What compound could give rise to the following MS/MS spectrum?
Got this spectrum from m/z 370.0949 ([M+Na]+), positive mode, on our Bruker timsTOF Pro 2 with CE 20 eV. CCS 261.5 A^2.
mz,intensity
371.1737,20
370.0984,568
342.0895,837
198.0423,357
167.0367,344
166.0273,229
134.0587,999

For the [M+Na]+ case the neutral comes to 370.0949 - 22.9892 = 347.1057 Da.
Exam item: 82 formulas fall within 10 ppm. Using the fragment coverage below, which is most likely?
C23H13N3O -0.5 ppm, 99%
C13H11F2N9O +0.6 ppm, 99%
C15H17N5O3S +1.4 ppm, 99%
C16H10FN9 +3.9 ppm, 99%
Explained-intensity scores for C15H17N5O3S and C23H13N3O are indistinguishable; the molecular formula is C15H17N5O3S (+1.4 ppm, RDBE 10).
Identify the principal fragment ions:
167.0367 C4H8N4NaS+, loss of C11H9NO3
134.0587 C6H9NNaO+, loss of C9H8N4O2S
Q: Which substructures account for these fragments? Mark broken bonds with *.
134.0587 *C1CCCCNC1=O
The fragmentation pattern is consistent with O=C1NCCCCC1Sc1nnnn1-c1ccc2c(c1)OCCO2, formula C15H17N5O3S.
